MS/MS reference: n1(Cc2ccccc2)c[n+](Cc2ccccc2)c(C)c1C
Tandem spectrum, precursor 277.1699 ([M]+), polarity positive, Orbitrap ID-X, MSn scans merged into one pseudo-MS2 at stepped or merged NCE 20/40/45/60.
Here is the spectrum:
41.039   4; 51.023   8; 63.023   8; 65.038   57; 91.054   100 <C7H7+>; 185.107   5 <C12H13N2+>; 277.170   43 <C19H21N2+>
